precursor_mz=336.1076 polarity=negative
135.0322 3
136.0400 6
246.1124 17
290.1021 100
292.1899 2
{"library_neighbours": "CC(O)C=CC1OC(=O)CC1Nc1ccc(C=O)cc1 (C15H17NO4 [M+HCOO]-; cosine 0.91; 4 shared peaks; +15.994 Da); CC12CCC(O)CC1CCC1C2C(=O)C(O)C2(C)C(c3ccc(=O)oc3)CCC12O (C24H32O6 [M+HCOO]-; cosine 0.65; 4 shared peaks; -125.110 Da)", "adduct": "[M+HCOO]-", "formula": "C15H17NO5", "fragments": "290.1021 C15H16NO5-, 246.1124 C14H16NO3-, 136.0400 C7H6NO2-", "neutral_losses": "CH2O2 (formic acid from the adduct) to 290.1021", "rdbe": "8", "name": "Obscurolide A1", "smiles": "CC(O)C=CC1OC(=O)CC1Nc1ccc(C(=O)O)cc1", "instrument": "Orbitrap ID-X", "collision_energy": "NCE 20%"}
